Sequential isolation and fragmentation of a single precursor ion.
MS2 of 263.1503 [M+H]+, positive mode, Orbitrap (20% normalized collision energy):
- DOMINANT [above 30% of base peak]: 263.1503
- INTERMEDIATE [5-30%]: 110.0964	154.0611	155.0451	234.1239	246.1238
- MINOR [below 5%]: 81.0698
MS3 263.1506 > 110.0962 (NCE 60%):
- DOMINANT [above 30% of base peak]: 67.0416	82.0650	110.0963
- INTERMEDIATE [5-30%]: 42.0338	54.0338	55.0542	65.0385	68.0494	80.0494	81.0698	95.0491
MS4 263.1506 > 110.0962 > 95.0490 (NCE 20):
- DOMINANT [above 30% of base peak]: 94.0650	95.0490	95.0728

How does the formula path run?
C13H19N4O2+ -(C6H7N3O2)-> C7H12N+
1. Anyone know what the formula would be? C13H18N4O2
2. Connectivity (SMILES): Cn1cc(C(=O)NC2CCNC23CCC3)ncc1=O
